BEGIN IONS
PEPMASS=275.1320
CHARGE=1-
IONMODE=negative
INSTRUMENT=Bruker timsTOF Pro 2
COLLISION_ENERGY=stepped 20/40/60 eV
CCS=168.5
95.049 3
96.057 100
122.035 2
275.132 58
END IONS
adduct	[M-H]-
neutral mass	276.1386
candidate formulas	C16H21ClN2 (-0.2 ppm), C14H17FN4O (+2.3 ppm), C9H17F5N4 (+7.0 ppm); 17 CHNOPSFCl formulas within 10 ppm
formula	C14H17FN4O
rdbe	8
smiles	Cc1n[nH]c(CC(=O)NC(C)c2ccc(F)c(C)c2)n1
